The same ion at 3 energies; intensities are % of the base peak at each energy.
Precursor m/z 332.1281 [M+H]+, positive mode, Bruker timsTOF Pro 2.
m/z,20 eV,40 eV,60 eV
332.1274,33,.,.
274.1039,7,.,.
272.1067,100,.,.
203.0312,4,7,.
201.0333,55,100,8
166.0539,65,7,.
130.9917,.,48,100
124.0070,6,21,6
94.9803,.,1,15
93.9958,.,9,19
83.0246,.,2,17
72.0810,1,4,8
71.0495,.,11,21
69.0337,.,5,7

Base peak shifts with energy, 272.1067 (C11H18N3O3S+) first, then 130.9917 (C3H3N2O2S+) at the top of the ramp.
Determine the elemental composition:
C13H21N3O5S
Suggested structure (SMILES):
CCCN(CC(=O)OC)S(=O)(=O)c1cnn(C2CCOC2)c1
